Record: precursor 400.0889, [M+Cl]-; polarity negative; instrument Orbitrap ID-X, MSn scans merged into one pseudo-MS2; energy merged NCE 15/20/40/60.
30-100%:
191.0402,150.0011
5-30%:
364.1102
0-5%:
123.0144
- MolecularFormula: C20H19N3O2S
- SMILES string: Cc1ccccc1-c1nnc(CSc2ccc(NC(=O)C3CC3)cc2)o1
- Compound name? N-[4-({[5-(2-METHYLPHENYL)-1,3,4-OXADIAZOL-2-YL]METHYL}SULFANYL)PHENYL]CYCLOPROPANECARBOXAMIDE
